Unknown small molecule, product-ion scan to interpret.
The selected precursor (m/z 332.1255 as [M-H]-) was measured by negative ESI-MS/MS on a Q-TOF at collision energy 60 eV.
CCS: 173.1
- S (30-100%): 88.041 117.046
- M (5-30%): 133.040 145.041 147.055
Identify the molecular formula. C16H19N3O5
SMILES: CC(=O)NC(C)C(=O)OC(C)C(=O)N1CC(=O)Nc2ccccc21
